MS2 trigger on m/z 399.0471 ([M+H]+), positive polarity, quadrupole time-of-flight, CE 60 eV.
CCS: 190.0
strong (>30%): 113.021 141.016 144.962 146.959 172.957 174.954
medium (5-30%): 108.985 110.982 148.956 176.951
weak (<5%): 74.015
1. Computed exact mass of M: 398.0400
2. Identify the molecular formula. C18H14Cl2F2N2O2
3. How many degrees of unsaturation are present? 11
4. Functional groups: amide, benzene ring, piperazine, aryl fluoride, aryl chloride
5. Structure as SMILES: O=C(c1cc(F)ccc1F)N1CCN(C(=O)c2cccc(Cl)c2Cl)CC1
6. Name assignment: 1-(2,3-dichlorobenzoyl)-4-(2,5-difluorobenzoyl)piperazine
